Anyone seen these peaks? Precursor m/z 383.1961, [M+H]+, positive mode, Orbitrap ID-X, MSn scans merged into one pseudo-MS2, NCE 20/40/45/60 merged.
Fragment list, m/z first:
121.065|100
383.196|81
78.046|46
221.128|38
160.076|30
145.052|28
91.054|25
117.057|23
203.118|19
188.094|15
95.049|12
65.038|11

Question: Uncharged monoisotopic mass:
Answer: 382.1893
Question: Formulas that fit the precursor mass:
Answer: C22H26N2O4 (-1.1 ppm), C22H32ClFS (-2.4 ppm), C15H31FN4O2S2 (+4.1 ppm), C18H33F2O2PS (-4.9 ppm); 35 CHNOPSFCl formulas within 5 ppm
Question: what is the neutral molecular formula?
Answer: C22H26N2O4
Question: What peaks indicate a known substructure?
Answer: 121.065 = methoxybenzyl, 91.054 = benzyl/tropylium
Question: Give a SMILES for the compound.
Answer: C1CCCC(=O)N1c1cc(NC(=O)CCc2ccc(OC)cc2)ccc1OC
